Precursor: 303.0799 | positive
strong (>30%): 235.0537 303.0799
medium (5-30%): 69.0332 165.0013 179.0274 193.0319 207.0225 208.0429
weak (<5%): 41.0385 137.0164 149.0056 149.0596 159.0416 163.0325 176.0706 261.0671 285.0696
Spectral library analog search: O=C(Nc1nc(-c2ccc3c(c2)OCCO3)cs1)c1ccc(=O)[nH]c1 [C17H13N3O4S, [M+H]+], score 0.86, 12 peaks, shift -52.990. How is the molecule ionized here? [M+H]+. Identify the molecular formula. C15H14N2O3S. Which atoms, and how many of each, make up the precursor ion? C15H15N2O3S+. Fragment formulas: 235.0537 C11H11N2O2S+, 207.0225 C9H7N2O2S+, 179.0274 C8H7N2OS+, 69.0332 C4H5O+. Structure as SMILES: n1c(-c2ccc3c(c2)OCCO3)csc1NC(=O)C1CC1. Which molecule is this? N-[4-(2,3-dihydro-1,4-benzodioxin-6-yl)-1,3-thiazol-2-yl]cyclopropanecarboxamide. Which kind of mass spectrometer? Orbitrap ID-X. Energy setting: NCE 20/30/45/60 merged.
